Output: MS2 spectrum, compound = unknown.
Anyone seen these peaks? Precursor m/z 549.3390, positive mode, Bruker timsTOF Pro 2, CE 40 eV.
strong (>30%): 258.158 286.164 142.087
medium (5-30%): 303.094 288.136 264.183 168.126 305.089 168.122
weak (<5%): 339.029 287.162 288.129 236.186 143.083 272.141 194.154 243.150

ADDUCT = [2M+Na]+
PRECURSOR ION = C26H42N10NaO2+
FORMULA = C13H21N5O
RDBE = 6
GROUPS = amide, piperidine
SMILES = C1(Cc2nn[nH]n2)CCCCN1C(=O)C(C)C1CC1
NAME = 2-cyclopropyl-1-{2-[(2H-1,2,3,4-tetrazol-5-yl)methyl]piperidin-1-yl}propan-1-one
